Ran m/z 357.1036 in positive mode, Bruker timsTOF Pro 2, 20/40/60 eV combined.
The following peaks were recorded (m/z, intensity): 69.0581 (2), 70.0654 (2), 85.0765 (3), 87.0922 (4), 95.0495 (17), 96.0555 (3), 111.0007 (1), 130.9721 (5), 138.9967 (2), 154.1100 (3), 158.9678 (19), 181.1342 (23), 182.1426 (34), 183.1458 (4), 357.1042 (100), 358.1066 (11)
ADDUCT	[M+H]+
FORMULA	C16H21ClN2O3S
NAME	1-[1-(4-chlorobenzenesulfonyl)cyclopentanecarbonyl]pyrrolidin-3-amine
SMILES	NC1CCN(C(=O)C2(S(=O)(=O)c3ccc(Cl)cc3)CCCC2)C1
